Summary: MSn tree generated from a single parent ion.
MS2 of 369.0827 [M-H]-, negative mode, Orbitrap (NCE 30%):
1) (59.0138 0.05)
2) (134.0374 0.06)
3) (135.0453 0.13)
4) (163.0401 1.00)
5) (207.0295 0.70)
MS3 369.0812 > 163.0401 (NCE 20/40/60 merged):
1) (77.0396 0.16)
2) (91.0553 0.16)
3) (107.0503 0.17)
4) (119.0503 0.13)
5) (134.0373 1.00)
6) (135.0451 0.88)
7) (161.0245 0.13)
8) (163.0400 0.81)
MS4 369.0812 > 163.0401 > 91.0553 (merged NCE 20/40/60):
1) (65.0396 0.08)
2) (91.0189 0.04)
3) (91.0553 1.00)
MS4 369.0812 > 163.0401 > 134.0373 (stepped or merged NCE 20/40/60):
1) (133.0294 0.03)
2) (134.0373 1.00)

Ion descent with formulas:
C16H17O10- -(C7H10O7)-> C9H7O3- -(CHO)-> C8H6O2-
Formula: C16H18O10
Class: Organooxygen compounds / Carbohydrates and carbohydrate conjugates
Smiles: O=C(O)C=Cc1cc2c(cc1OC1OC(CO)C(O)C(O)C1O)OCO2
Name: Thyrsifloside
